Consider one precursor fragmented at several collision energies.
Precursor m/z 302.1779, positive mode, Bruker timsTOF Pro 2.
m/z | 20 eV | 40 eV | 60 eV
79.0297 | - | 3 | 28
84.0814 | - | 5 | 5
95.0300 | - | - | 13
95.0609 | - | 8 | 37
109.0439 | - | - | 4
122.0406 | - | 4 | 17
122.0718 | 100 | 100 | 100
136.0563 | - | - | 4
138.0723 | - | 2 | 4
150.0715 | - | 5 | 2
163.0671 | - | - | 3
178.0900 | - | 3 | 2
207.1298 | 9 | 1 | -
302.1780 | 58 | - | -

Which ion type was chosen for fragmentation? [M+H]+. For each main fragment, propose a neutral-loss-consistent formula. 122.0718 C6H8N3+; 122.0406 C7H5FN+; 95.0609 C5H7N2+; 95.0300 C6H4F+; 79.0297 C4H3N2+. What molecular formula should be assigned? C16H20FN5. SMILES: Fc1ccc(N2CCN(CCNc3cnccn3)CC2)cc1.
